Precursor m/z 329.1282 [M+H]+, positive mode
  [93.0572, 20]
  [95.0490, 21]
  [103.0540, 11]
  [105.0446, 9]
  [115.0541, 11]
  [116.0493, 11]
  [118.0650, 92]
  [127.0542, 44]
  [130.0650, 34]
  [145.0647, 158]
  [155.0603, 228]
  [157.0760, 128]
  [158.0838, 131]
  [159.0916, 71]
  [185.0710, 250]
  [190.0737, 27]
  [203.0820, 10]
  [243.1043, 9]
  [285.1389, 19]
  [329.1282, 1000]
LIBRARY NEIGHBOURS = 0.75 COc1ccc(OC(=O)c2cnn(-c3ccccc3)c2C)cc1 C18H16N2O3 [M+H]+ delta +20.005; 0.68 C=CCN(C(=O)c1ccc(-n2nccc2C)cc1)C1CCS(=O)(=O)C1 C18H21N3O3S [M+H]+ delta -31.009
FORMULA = C21H16N2O2
FRAGMENTS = 185.0710 C11H9N2O+, 158.0838 C10H10N2+, 157.0760 C10H9N2+, 155.0603 C10H7N2+, 145.0647 C10H9O+
SMILES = n1(-c2ccccc2)ncc(C(=O)Oc2cccc3ccccc23)c1C
INSTRUMENT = Orbitrap ID-X
COLLISION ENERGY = NCE 20/45/60 merged
